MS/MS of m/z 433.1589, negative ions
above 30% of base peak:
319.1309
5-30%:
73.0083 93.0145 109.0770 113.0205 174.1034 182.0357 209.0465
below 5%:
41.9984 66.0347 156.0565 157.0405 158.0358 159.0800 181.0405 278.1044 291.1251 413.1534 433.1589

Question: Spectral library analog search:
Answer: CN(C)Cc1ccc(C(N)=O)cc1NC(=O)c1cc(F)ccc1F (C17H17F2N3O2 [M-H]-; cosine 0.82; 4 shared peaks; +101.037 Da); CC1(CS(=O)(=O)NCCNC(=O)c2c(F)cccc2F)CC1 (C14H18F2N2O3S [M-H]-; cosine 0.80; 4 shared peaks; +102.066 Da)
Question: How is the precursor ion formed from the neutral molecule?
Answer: [M-H]-
Question: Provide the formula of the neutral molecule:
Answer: C23H20F2N6O
Question: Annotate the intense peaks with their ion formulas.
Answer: 319.1309 C17H15N6O-; 109.0770 C6H9N2-; 93.0145 C6H2F-
Question: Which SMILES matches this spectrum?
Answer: Cc1nn(-c2ccc(Nc3ccc(NC(=O)c4c(F)cccc4F)cc3)nn2)c(C)c1C
Question: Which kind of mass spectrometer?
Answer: Orbitrap ID-X, MSn scans merged into one pseudo-MS2
Question: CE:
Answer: merged NCE 20/30/40/60
